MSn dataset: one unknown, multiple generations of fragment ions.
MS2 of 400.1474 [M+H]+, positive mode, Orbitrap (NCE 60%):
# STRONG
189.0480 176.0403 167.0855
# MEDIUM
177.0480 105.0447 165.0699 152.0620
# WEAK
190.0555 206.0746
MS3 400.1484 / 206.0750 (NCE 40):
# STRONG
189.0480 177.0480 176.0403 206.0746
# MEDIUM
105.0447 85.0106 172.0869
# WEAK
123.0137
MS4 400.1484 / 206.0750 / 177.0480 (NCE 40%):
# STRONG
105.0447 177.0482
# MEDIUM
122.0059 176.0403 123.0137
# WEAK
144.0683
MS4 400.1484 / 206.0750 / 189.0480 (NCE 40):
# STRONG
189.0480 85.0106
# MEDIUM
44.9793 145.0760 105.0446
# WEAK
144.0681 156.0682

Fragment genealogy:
C24H22N3OS+, minus C14H10O gives C10H12N3S+, minus CH3N gives C9H9N2S+
C24H22N3OS+, minus C14H10O gives C10H12N3S+, minus H3N gives C10H9N2S+
Question: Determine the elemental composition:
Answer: C24H21N3OS
Question: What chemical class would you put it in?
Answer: Benzene and substituted derivatives / Diphenylmethanes
Question: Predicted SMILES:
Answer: c1ccccc1C(C(=O)NCCc1csc(-c2ccncc2)n1)c1ccccc1
